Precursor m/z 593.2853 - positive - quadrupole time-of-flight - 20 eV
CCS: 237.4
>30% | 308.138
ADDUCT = [2M+Na]+
FORMULA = C16H19N3O2
